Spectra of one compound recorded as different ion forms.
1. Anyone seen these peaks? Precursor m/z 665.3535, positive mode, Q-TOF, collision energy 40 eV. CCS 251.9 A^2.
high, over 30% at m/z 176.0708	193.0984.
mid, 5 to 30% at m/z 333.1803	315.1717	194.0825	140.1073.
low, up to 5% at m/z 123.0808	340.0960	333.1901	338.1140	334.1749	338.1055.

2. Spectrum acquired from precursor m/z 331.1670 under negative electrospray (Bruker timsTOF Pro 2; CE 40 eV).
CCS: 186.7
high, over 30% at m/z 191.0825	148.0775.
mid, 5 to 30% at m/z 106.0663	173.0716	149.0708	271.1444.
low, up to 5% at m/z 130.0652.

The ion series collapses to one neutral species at 332.1731 from 665.3535 as [2M+H]+, 332.1743 from 331.1670 as [M-H]-.
{"formula": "C18H24N2O4", "fragments": "from the [M-H]- precursor, 191.0825 C10H11N2O2-; 173.0716 C10H9N2O-; 149.0708 C8H9N2O-; 148.0775 C9H10NO-; 106.0663 C7H8N-", "smiles": "CC(=O)Nc1cccc(C(=O)NC2(CC(=O)O)CCCCC2)c1C", "name": "2-[1-(3-acetamido-2-methylbenzamido)cyclohexyl]acetic acid"}
